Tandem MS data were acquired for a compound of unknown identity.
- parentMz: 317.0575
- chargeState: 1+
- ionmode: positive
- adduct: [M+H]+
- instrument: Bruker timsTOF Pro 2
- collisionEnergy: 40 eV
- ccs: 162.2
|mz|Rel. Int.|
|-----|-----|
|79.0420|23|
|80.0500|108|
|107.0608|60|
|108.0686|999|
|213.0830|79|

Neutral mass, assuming [M+H]+: 317.0575 - 1.0073 = 316.0502 Da.
formula_candidates=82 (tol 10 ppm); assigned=C13H11F3N2O2S; error=+2.8 ppm; rdbe=8
Peak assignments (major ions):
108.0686 C6H8N2+, loss of C7H4F3O2S
107.0608 C6H7N2+, loss of C7H5F3O2S
80.0500 C5H6N+, loss of C8H6F3NO2S
Fragment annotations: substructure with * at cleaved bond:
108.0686 *Nc1cnccc1C
107.0608 *Nc1cnccc1C
80.0500 *c1ccncc1*
Record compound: N-(4-methylpyridin-3-yl)-2-(trifluoromethyl)benzene-1-sulfonamide [C13H11F3N2O2S] Cc1ccncc1NS(=O)(=O)c1ccccc1C(F)(F)F
